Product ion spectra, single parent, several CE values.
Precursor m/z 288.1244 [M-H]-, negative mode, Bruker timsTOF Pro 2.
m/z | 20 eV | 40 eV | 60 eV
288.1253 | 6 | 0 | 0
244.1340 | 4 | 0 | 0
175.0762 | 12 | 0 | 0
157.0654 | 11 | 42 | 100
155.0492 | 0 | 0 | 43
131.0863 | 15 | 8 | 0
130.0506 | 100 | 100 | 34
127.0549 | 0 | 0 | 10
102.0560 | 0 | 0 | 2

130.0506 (C5H8NO3-) is most intense at low collision energy but is overtaken by 157.0654 (C11H9O-) at high collision energy.
1. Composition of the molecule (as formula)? C16H19NO4
2. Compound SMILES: O=C(O)C1COCCN1C(=O)Cc1ccc2c(c1)CCC2
